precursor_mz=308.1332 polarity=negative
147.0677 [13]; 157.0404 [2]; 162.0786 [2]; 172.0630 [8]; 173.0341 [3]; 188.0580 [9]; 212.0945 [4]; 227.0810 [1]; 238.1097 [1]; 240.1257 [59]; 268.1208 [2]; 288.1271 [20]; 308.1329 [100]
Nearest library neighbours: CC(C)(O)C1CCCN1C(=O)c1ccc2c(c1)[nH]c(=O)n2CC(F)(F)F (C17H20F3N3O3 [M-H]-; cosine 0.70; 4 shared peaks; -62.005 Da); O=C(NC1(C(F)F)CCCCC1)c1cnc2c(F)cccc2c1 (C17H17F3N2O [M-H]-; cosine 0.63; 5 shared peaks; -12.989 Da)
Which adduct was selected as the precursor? [M-H]-
Possible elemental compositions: C9H23N7OS2 (-0.2 ppm), C14H17F2N5O (+1.2 ppm), C15H26Cl2FN (-7.0 ppm), C8H20ClN9O2 (-7.7 ppm), C13H25Cl2N3O (+9.7 ppm); 26 CHNOPSFCl formulas within 10 ppm
Molecular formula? C14H17F2N5O
Proposed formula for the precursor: C14H16F2N5O-
Annotated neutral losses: FH (hydrogen fluoride) to 288.1271
Top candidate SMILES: Cn1ccnc1-c1cc(NC(=O)C2(C(F)F)CCCC2)[nH]n1
MS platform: Bruker timsTOF Pro 2
Collision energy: 20/40/60 eV combined
CCS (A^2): 174.4
